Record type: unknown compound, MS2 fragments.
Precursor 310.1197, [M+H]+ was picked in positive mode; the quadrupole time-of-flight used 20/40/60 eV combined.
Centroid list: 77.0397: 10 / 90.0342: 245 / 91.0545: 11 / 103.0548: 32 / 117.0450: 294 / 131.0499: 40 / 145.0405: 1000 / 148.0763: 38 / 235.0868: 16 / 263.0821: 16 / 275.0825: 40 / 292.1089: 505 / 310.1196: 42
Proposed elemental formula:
C17H15N3O3
Give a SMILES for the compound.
O=C(O)c1cccc(CCNC(=O)c2cccc3cn[nH]c23)c1
